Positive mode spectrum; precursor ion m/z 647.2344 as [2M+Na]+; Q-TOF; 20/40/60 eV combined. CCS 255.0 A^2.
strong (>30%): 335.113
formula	C16H16N4O3
precursor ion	C32H32N8NaO6+
